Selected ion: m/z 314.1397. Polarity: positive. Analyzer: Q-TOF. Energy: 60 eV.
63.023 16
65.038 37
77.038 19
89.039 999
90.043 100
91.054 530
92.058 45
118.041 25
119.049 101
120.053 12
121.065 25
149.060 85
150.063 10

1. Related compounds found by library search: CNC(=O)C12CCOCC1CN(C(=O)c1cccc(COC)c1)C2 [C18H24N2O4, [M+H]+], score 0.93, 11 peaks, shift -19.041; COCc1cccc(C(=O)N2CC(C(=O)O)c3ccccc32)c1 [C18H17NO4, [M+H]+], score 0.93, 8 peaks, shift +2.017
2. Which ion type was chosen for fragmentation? [M+H]+
3. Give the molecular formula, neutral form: C18H19NO4
4. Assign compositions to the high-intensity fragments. 149.060 C9H9O2+; 119.049 C8H7O+; 91.054 C7H7+; 89.039 C7H5+; 65.038 C5H5+
5. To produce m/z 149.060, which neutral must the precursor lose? C9H11NO2
6. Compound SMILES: COCc1ccc(C(=O)NCCc2ccc3c(c2)OCO3)cc1
